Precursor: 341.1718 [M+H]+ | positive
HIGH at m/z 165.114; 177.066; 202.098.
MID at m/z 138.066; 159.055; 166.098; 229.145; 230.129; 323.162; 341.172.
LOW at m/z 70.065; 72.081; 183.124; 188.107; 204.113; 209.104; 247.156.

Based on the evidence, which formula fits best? C17H20N6O2. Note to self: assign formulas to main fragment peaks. 323.162 C17H19N6O+; 230.129 C13H16N3O+; 229.145 C13H17N4+; 202.098 C11H12N3O+; 166.098 C8H12N3O+; 165.114 C8H13N4+; 159.055 C9H7N2O+; 138.066 C6H8N3O+. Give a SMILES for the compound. c1c(C)cc2cn[nH]c2c1C(=O)N(CC)CCNC(=O)c1ccn[nH]1. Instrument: Orbitrap ID-X. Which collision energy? 20% (normalized).
